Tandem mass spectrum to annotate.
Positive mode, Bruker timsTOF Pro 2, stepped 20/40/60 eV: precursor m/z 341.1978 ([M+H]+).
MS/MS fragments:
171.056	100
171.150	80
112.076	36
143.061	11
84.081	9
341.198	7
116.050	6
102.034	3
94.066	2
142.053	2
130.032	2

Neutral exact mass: 340.1899
Any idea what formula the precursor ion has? C19H25N4O2+
Can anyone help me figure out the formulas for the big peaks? 171.150 C9H19N2O+; 171.056 C10H7N2O+; 112.076 C6H10NO+
Deduce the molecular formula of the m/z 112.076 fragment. C6H10NO+
Interpret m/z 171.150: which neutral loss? C10H6N2O
Fingerprint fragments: 84.081 = tetrahydropyridinium (piperidine type)
Write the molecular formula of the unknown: C19H24N4O2
Double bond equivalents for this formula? 10
Present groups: amide; benzene ring; piperidine; imidazole
Structural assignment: CCCNC(=O)C1CCN(C(=O)c2ccccc2-c2ncc[nH]2)CC1
